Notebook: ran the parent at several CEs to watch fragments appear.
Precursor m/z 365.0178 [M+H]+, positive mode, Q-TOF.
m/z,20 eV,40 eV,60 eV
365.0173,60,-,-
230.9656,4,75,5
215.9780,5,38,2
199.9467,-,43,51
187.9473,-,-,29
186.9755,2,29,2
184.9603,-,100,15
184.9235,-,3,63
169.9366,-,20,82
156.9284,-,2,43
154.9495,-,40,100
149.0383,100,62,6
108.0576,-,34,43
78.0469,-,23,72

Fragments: 215.9780 C8H9BrO2+; 199.9467 C7H5BrO2+; 186.9755 C7H8BrO+; 184.9603 C7H6BrO+; 169.9366 C6H3BrO+; 154.9495 C6H4Br+; 108.0576 C7H8O+
Formula: C12H17BrN2O4S
Smiles: COc1cc(OC)c(S(=O)(=O)N2CCC(N)C2)cc1Br
